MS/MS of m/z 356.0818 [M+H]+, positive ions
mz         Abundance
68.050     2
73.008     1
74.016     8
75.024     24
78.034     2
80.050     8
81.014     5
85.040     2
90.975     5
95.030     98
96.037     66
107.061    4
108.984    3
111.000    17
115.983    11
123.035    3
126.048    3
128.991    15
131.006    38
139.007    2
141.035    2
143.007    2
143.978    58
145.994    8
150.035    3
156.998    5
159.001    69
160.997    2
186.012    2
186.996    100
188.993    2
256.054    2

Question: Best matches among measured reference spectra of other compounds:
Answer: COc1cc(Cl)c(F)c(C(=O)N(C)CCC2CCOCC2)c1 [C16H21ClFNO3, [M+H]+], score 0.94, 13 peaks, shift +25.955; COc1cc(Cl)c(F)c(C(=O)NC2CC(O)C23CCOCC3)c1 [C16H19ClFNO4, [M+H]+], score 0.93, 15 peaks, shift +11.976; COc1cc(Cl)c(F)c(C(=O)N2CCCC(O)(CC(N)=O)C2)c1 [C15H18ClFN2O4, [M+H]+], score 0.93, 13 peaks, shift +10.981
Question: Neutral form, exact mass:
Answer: 355.0735
Question: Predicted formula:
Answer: C15H15ClFN3O4
Question: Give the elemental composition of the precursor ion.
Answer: C15H16ClFN3O4+
Question: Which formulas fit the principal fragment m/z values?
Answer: 186.996 C8H5ClFO2+, 159.001 C7H5ClFO+, 131.006 C6H5ClF+, 128.991 C6H3ClF+, 115.983 C5H2ClF+, 111.000 C6H4Cl+, 96.037 C6H5F+, 95.030 C6H4F+
Question: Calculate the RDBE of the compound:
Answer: 9
Question: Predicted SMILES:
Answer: COc1cc(Cl)c(F)c(C(=O)NC2COCC2Oc2cn[nH]c2)c1
Question: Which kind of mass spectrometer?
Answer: Bruker timsTOF Pro 2
Question: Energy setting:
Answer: 60 eV
Question: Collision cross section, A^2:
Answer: 176.2
